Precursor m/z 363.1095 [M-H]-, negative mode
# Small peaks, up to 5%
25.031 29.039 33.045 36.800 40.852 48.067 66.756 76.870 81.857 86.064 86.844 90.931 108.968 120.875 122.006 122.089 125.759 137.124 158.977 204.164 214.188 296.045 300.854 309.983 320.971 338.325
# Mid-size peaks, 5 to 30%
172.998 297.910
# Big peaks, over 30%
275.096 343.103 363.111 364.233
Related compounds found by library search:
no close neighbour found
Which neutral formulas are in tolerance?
C16H20ClF3N2O2 (+0.6 ppm), C12H18F6N4S (+3.1 ppm), C14H19ClF6N2 (+7.4 ppm), C16H19F3O6 (+9.3 ppm); 113 CHNOPSFCl formulas within 10 ppm
State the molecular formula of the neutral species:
C16H20ClF3N2O2
2D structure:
CC1CN(C(=O)NC(c2ccc(Cl)cc2)C(F)(F)F)CC1(C)CO
MS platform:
Bruker timsTOF Pro 2
Collision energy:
20 eV
CCS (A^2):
202.2
